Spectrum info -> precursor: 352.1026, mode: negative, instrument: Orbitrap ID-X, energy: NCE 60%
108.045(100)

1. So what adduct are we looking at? [M-H]-
2. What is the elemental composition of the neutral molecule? C15H14F3N5O2
